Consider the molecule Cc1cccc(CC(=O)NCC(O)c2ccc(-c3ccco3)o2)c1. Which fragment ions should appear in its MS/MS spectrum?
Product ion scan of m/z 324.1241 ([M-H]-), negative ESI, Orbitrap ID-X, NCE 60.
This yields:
41.9982 641 CNO-
79.0188 996 C5H3O-
84.0089 999 C3H2NO2-
105.0709 687 C8H9-
131.0503 707 C9H7O-
